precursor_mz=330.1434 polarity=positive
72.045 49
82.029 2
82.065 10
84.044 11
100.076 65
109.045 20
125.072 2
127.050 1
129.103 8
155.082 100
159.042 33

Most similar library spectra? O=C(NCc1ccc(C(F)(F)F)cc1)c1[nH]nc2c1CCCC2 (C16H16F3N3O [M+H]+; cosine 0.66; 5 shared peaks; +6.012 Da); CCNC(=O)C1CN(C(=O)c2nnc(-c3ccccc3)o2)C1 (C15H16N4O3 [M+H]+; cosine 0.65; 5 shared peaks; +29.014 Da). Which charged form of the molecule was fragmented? [M+H]+. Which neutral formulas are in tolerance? C12H19F4N3O3 (-0.4 ppm), C15H18F3N3O2 (+3.1 ppm), C11H25FN3O3PS (+7.0 ppm), C11H25Cl2N5O2 (-7.3 ppm); 48 CHNOPSFCl formulas within 10 ppm. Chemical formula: C15H18F3N3O2. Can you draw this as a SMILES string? CCNC(=O)C1CN(C(=O)NC(c2ccccc2)C(F)(F)F)C1. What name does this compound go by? N3-ethyl-N1-(2,2,2-trifluoro-1-phenylethyl)azetidine-1,3-dicarboxamide. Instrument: Bruker timsTOF Pro 2. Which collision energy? 40 eV. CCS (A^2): 174.6.
